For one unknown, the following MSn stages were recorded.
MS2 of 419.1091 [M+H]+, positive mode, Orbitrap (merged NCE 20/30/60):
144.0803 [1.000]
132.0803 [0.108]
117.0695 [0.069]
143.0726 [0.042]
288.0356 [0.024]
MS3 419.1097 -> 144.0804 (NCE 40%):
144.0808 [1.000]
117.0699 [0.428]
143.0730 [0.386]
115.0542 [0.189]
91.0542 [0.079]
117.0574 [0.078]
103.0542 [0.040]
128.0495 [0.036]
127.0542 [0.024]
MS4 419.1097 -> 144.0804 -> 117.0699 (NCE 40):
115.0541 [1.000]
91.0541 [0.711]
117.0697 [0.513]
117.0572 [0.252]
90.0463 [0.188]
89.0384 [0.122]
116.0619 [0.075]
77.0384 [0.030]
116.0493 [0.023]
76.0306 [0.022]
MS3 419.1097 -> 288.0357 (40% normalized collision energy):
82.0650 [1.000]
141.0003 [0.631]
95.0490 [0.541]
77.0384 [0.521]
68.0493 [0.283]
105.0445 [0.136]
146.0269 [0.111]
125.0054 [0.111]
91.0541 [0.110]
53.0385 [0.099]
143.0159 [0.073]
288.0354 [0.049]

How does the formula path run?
C20H23N2O4S2+ -(C10H13NO4S2)-> C10H10N+ -(CHN)-> C9H9+
C20H23N2O4S2+ -(C9H9N)-> C11H14NO4S2+
Determine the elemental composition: C20H22N2O4S2
Top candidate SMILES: O=S1(=O)CC(NCCc2c[nH]c3ccccc23)C(S(=O)(=O)c2ccccc2)C1
